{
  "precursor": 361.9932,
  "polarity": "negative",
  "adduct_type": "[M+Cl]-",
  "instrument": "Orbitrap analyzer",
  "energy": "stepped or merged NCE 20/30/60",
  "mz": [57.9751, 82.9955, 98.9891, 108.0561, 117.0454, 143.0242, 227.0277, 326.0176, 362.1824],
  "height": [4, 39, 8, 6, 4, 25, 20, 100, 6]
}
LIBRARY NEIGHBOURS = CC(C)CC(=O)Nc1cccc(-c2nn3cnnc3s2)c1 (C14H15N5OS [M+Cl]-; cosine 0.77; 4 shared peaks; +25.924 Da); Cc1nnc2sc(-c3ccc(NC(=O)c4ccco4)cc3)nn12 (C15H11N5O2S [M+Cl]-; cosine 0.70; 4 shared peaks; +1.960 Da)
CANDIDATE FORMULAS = C11H7F2N5O3S (+0.1 ppm), C12H13Cl2F2NO3 (-0.8 ppm), C16H10ClN3OS (+1.5 ppm), C14H9N5OS2 (-3.2 ppm), C8H5F4N5O5 (+3.4 ppm); 44 CHNOPSFCl formulas within 5 ppm
FORMULA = C14H9N5OS2
FRAGMENTS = 326.0176 C14H8N5OS2-; 82.9955 C4H3S-
SMILES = O=C(Nc1ccc(-c2nn3cnnc3s2)cc1)c1cccs1
